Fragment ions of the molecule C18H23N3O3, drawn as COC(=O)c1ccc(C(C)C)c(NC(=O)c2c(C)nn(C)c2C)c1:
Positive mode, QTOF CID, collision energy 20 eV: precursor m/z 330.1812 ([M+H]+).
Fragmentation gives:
111.092  8 = C6H11N2+;
137.072  30 = C7H9N2O+;
256.109  7 = C14H14N3O2+;
288.135  24 = C15H18N3O3+;
298.156  100 = C17H20N3O2+;
330.182  71 = C18H24N3O3+
